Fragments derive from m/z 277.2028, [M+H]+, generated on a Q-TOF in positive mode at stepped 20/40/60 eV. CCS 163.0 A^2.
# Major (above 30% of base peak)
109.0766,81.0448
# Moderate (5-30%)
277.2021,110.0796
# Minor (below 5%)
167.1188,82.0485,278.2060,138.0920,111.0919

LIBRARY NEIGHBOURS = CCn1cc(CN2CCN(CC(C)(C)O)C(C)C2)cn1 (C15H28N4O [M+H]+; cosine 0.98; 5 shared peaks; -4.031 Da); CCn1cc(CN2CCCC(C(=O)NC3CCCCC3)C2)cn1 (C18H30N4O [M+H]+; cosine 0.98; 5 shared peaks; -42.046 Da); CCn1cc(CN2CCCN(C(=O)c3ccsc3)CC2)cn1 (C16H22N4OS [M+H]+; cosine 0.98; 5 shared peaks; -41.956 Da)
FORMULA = C15H24N4O
FRAGMENTS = 167.1188 C9H15N2O+; 109.0766 C6H9N2+; 81.0448 C4H5N2+
SMILES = CCn1nccc1CN1CCCN(C(=O)C2CC2)CC1
